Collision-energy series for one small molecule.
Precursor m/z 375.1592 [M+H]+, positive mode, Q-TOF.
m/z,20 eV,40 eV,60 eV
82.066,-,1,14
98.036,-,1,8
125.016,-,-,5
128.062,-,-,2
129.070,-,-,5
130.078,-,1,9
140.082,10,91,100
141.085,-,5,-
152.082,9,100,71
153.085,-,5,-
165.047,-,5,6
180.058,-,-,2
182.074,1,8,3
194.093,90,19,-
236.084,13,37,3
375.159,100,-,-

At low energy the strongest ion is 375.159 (C19H24ClN4O2+), but at high energy 140.082 (C6H10N3O+) outgrows it.
Annotate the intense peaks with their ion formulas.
236.084 C13H15ClNO+; 194.093 C9H12N3O2+; 152.082 C7H10N3O+; 140.082 C6H10N3O+; 82.066 C5H8N+
What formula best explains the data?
C19H23ClN4O2
Proposed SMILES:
O=C(CCn1nc2n(c1=O)CCCC2)N1CCC(c2ccc(Cl)cc2)C1
